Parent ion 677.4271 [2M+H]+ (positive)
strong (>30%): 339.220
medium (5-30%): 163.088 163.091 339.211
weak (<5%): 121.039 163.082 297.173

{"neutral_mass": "338.2107", "formula": "C20H26N4O", "groups": "amide, aniline nitrogen, benzene ring, pyridine, piperazine", "smiles": "Cc1cccc(N2CCN(C(=O)c3ccc(NC(C)C)nc3)CC2)c1", "instrument": "Bruker timsTOF Pro 2", "collision_energy": "40 eV", "ccs": "287.4"}
